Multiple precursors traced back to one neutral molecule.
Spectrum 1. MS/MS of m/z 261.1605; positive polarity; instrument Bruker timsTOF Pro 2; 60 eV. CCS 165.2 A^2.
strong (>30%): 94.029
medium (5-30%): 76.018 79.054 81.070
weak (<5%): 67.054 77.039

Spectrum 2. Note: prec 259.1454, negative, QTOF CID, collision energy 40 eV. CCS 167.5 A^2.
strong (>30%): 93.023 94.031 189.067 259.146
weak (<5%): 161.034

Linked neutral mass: 260.1532 from 261.1605 as [M+H]+, 260.1527 from 259.1454 as [M-H]-
Best-fit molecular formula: C15H20N2O2. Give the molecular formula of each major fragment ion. from the [M-H]- precursor, 189.067 C10H9N2O2-; 161.034 C8H5N2O2-; 94.031 C5H4NO-; 93.023 C5H3NO-. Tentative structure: O=C(c1cc(O)ccn1)N1CCCC1C1CCCC1.
